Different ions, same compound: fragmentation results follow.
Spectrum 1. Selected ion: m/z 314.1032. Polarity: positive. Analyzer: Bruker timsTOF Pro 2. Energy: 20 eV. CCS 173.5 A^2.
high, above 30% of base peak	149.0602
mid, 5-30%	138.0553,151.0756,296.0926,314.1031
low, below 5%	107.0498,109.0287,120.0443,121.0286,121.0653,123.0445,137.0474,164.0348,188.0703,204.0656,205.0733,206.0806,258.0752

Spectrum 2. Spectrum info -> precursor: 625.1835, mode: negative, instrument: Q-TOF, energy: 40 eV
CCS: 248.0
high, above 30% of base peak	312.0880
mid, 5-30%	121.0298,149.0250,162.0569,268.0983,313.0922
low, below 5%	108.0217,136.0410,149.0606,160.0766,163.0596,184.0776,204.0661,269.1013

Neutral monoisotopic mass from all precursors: 313.0959 from 314.1032 as [M+H]+, 313.0954 from 625.1835 as [2M-H]-.
{"formula": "C17H15NO5", "fragments": "from the [2M-H]- precursor, 312.0880 C17H14NO5-; 268.0983 C16H14NO3-; 162.0569 C9H8NO2-; 149.0250 C8H5O3-; 121.0298 C7H5O2-", "smiles": "CC1Oc2ccccc2OC1C(=O)Nc1cccc(C(=O)O)c1"}
